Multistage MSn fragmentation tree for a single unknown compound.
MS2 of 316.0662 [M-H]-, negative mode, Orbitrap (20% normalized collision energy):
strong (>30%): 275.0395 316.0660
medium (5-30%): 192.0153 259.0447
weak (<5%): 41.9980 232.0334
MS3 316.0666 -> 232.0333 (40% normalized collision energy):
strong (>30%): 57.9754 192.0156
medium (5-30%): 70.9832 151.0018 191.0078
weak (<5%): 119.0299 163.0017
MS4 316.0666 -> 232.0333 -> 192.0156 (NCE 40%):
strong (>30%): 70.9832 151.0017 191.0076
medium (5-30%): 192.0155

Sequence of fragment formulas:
C14H11FN5OS- -(C3H4N2O)-> C11H7FN3S- -(C2H2N)-> C9H5FN2S-
Determine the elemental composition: C14H12FN5OS
Assign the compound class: Organoheterocyclic compounds > Azoles > Thiazoles
Annotated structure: CC(=NNc1nc(-c2ccc(F)cc2)cs1)c1nonc1C
Identity: N-[4-(4-Fluoro-phenyl)-3H-thiazol-2-ylidene]-N'-[1-(4-methyl-furazan-3-yl)-ethylidene]-hydrazine
